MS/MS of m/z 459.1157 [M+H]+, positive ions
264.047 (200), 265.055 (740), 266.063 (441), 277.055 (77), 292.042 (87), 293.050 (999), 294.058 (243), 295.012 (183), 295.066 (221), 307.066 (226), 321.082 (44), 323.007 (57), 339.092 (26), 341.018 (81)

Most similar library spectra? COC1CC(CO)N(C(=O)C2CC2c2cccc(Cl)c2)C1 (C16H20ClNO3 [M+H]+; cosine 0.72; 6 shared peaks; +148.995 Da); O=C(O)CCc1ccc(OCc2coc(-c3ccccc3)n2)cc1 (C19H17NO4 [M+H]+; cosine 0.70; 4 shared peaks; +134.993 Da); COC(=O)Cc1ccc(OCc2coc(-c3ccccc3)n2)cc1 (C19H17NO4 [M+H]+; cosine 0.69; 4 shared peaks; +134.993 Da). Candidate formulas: C21H22N4O4S2 (+0.4 ppm), C20H18N4O9 (+2.3 ppm), C13H26F3N2O8PS (-3.3 ppm); 185 CHNOPSFCl formulas within 5 ppm. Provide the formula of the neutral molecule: C21H22N4O4S2. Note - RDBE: 13. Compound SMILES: CC(C)(C)S(=O)(=O)c1cc2c(Nc3ccc4scnc4c3)ncnc2cc1OCCO. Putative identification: RIP2 kinase inhibitor 1. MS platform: Orbitrap ID-X. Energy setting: NCE 60%.
